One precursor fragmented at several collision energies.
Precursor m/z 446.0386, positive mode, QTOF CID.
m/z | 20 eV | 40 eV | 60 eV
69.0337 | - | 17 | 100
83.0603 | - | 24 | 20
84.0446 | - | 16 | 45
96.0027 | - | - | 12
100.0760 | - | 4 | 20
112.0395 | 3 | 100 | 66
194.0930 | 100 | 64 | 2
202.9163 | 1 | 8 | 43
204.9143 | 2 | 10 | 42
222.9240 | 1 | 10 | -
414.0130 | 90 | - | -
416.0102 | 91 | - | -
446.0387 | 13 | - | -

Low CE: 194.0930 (C9H12N3O2+) most intense. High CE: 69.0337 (C4H5O+) most intense.
1. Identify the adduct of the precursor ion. [M+H]+
2. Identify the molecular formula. C16H20BrN3O5S
3. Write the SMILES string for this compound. COC(=O)NCCCc1nc(C(C)(C)S(=O)(=O)c2ccc(Br)cc2)no1
